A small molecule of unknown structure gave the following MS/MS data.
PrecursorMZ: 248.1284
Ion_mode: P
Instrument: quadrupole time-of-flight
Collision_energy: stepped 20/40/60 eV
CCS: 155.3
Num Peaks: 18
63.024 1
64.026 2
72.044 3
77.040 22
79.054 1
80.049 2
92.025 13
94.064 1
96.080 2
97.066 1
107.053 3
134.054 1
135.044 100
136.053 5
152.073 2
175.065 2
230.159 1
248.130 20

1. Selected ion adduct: [M+H]+
2. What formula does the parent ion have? C14H18NO3+
3. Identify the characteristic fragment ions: 77.040 = phenyl
4. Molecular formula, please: C14H17NO3
5. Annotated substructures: carboxylic acid; amide; benzene ring
6. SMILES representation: Cc1ccccc1CCC(=O)NC1(C(=O)O)CC1
